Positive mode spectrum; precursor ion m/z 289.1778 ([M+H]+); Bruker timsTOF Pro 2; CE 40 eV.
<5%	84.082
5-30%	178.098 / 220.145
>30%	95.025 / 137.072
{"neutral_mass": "288.1699", "precursor_ion": "C14H21N6O+", "fragments": "220.145 C12H18N3O+, 178.098 C9H12N3O+, 137.072 C7H9N2O+, 95.025 C4H3N2O+", "diagnostic_ions": "84.082 = tetrahydropyridinium (piperidine type)", "formula": "C14H20N6O", "rdbe": "8", "groups": "amide, piperidine, pyrazole", "name": "1-[1-(propan-2-yl)-1H-pyrazole-3-carbonyl]-3-(1H-1,2,4-triazol-1-yl)piperidine", "smiles": "CC(C)n1ccc(C(=O)N2CCCC(n3cncn3)C2)n1"}
